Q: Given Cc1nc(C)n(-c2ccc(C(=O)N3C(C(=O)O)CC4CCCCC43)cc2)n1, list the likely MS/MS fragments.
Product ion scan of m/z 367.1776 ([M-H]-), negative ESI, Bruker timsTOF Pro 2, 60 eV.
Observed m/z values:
intense (above 30% of base peak): 96.057 [C4H6N3-],172.088 [C10H10N3-] | moderate (5-30%): 157.064,239.095 [C13H11N4O-]
CCS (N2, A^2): 196.3
